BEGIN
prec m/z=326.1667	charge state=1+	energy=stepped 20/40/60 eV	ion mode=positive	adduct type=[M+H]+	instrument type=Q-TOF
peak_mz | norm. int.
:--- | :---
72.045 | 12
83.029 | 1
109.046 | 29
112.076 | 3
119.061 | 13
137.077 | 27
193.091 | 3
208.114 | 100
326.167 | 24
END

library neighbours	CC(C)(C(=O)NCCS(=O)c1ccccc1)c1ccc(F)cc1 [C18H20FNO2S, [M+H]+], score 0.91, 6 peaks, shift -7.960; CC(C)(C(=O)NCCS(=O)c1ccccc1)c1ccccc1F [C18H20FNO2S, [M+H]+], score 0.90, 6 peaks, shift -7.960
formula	C19H20FN3O
fragments	208.114 C12H15FNO+; 137.077 C9H10F+; 109.046 C7H6F+
smiles	CC(C)(C(=O)NCCn1cnc2ccccc21)c1ccc(F)cc1
name	N-[2-(1H-1,3-benzodiazol-1-yl)ethyl]-2-(4-fluorophenyl)-2-methylpropanamide
